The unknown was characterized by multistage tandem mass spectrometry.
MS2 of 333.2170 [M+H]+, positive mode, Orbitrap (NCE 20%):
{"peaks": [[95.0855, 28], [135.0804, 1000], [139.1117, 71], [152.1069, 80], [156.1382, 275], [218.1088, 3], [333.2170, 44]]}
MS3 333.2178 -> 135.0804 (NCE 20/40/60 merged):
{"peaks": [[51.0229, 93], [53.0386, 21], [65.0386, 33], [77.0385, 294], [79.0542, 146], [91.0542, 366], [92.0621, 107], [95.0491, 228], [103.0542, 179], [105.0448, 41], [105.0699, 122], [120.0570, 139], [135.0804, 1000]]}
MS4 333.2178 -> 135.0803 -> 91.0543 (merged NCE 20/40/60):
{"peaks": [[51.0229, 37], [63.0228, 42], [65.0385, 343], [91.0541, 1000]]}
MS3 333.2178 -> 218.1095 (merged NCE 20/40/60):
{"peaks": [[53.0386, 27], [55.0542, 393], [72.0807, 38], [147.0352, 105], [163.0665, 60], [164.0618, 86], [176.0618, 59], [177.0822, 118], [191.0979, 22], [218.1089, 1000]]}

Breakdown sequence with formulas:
C19H29N2O3+ -(C10H18N2O2)-> C9H11O+ -(C2H4O)-> C7H7+
Q: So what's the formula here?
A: C19H28N2O3
Q: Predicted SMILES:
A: O=C(NCc1ccc(C)c(OC)c1)NC1CCCC12CCOCC2
